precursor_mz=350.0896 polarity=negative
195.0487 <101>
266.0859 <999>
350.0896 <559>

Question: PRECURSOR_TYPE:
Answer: [M-H]-
Question: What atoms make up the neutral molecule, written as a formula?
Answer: C17H21NO3S2
Question: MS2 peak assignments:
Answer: 266.0859 C13H16NO3S-, 195.0487 C10H11O2S-
Question: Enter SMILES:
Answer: CC(O)(CNS(=O)(=O)c1ccc2c(c1)CCCC2)c1cccs1
Question: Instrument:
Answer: Orbitrap ID-X
Question: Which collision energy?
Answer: 20% (normalized)
